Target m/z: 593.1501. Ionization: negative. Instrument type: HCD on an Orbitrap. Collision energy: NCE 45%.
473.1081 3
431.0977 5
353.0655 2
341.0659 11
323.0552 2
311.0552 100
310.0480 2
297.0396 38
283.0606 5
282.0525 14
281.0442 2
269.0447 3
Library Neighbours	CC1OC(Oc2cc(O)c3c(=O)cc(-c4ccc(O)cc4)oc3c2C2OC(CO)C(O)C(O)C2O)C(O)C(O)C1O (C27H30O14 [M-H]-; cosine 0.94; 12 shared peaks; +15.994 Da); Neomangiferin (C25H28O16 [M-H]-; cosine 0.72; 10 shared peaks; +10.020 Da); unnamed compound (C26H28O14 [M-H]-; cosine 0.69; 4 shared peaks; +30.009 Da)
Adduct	[M-H]-
Candidate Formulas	C24H28ClFN8O5S (-0.4 ppm), C32H23F5N2O4 (-0.7 ppm), C25H35Cl2F2N4O2PS (+1.7 ppm), C27H30O15 (-1.8 ppm); 451 CHNOPSFCl formulas within 5 ppm
Formula	C27H30O15
Fragments	341.0659 C18H13O7-; 311.0552 C17H11O6-; 297.0396 C16H9O6-; 283.0606 C16H11O5-; 282.0525 C16H10O5-
Np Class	Shikimates and Phenylpropanoids / Flavonoids
Name	Saponarin
Smiles	O=c1cc(-c2ccc(O)cc2)oc2cc(OC3OC(CO)C(O)C(O)C3O)c(C3OC(CO)C(O)C(O)C3O)c(O)c12
